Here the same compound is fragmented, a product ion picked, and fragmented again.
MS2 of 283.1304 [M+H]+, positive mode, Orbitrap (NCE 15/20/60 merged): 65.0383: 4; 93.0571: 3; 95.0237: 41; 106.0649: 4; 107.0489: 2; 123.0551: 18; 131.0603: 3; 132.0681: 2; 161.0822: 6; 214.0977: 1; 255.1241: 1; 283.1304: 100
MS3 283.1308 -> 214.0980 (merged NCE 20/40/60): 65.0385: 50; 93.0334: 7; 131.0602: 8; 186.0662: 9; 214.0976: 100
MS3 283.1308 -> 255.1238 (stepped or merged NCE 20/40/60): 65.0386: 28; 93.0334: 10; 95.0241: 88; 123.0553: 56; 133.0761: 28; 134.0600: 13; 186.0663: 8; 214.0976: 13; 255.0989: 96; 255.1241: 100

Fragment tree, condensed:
C14H15N6O+ -(C2H3N3)-> C12H12N3O+
C14H15N6O+ -(N2)-> C14H15N4O+
FORMULA	C14H14N6O
SMILES	CCn1cc(C(=O)Nc2ccc(-n3ccnn3)cc2)cn1
